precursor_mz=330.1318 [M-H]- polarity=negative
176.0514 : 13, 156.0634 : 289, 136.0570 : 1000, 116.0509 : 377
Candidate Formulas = C14H22F5NS (-0.7 ppm), C19H19F2NO2 (+2.1 ppm), C19H22FNOS (-4.6 ppm); 48 CHNOPSFCl formulas within 10 ppm
Formula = C19H19F2NO2
Rdbe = 10
Smiles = CC(F)(F)c1cccc(NC(=O)CC2OCCc3ccccc32)c1
Instrument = Bruker timsTOF Pro 2
Collision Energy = 60 eV
Ccs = 182.0
